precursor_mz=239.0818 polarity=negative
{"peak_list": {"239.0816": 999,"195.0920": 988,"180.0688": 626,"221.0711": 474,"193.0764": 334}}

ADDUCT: [M-H]-
NEUTRAL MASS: 240.0899
CANDIDATE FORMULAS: C6H16N4O4S (-0.6 ppm), C11H16ClF3 (-0.8 ppm), C9H12F4N2O (+2.1 ppm), C7H9FN8O (+3.1 ppm), C14H12N2O2 (-3.3 ppm); 7 CHNOPSFCl formulas within 5 ppm
FORMULA: C14H12N2O2
CLASS: Alkaloids and derivatives > Harmala alkaloids
NP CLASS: Alkaloids > Tryptophan alkaloids > Carboline alkaloids
SMILES: c1cccc2c1[nH]c1c(CCC(=O)O)nccc12
NAME: 3-(9H-pyrido(3,4-b)indol-1-yl)propanoic acid
MAIN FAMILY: Simaroubaceae
INSTRUMENT: Orbitrap ID-X
COLLISION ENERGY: stepped or merged NCE 20/30/60
